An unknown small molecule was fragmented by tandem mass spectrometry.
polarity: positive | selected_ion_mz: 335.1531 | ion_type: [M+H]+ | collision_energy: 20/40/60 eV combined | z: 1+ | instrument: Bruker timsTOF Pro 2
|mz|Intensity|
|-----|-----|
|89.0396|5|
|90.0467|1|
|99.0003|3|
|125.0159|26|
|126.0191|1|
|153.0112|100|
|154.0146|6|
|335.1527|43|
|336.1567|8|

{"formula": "C18H23ClN2O2", "smiles": "c1cc(C(=O)N2CC3CCN(C(C)=O)CCC3C2)c(Cl)cc1C"}
